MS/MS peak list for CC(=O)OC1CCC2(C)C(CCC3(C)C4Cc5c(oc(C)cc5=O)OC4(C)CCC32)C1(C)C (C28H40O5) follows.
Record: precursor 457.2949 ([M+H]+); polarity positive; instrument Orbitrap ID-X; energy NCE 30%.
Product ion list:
109.101 3 C8H13+
135.117 5 C10H15+
139.039 100 C7H7O3+
149.133 8 C11H17+
163.148 7 C12H19+
175.149 4 C13H19+
189.164 5 C14H21+
203.180 6 C15H23+
207.102 15 C12H15O3+
245.227 3 C18H29+
259.242 72 C19H31+
397.275 15 C26H37O3+
